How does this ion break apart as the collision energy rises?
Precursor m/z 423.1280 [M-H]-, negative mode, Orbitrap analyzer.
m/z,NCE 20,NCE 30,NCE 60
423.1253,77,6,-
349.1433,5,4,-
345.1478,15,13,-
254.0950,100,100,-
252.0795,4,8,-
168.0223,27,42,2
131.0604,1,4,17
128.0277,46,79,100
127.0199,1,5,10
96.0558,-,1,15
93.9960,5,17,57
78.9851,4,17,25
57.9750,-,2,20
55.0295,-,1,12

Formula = C17H24N6O3S2
Smiles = Cc1nnc(SCC(=O)Nc2ccccc2N2CCN(S(C)(=O)=O)CC2)n1C
